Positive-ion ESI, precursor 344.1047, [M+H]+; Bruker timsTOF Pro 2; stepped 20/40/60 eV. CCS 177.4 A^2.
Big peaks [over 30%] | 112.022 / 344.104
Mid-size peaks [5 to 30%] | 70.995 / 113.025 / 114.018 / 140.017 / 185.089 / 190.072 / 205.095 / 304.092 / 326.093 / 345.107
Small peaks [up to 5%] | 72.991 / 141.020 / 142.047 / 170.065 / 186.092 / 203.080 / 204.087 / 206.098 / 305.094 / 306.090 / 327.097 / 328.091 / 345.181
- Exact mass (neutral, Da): 343.0966
- m/z 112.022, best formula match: C5H6NS+
- Neutral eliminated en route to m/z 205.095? C6H5NOS
- State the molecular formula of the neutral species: C15H16F3N3OS
- Best-matching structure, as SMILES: Cc1nc(CC(=O)Nc2ccc(N(C)C)cc2C(F)(F)F)cs1
- Name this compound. N-[4-(dimethylamino)-2-(trifluoromethyl)phenyl]-2-(2-methyl-1,3-thiazol-4-yl)acetamide
